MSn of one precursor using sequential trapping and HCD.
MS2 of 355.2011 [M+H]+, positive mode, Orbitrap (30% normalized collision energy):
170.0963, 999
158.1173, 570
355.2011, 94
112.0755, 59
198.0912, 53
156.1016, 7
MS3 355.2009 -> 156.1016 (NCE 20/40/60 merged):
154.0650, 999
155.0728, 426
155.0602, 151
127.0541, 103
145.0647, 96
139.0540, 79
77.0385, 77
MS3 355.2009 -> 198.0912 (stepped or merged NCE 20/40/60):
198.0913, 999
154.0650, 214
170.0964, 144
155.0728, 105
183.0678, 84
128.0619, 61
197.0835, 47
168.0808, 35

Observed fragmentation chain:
C21H27N2O3+ -(C13H13NO)-> C8H14NO2+
C21H27N2O3+ -(C8H15NO2)-> C13H12NO+
1. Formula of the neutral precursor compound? C21H26N2O3
2. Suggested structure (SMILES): CCOC(=O)C1CCN(C(=O)Cc2cccn2-c2ccc(C)cc2)CC1
3. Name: ETHYL 1-{2-[1-(4-METHYLPHENYL)-1H-PYRROL-2-YL]ACETYL}PIPERIDINE-4-CARBOXYLATE
